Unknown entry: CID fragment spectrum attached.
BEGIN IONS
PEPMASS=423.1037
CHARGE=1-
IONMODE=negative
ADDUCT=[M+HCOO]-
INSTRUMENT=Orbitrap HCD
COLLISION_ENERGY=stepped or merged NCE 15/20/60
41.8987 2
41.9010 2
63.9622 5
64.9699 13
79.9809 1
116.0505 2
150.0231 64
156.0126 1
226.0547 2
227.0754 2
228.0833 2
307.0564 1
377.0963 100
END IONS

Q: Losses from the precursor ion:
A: CH2O2 (formic acid from the adduct) to 377.0963
Q: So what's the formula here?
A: C18H19FN2O4S
Q: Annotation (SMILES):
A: Cc1cc(NC(=O)c2cccc(S(=O)(=O)NC3CCOC3)c2)ccc1F
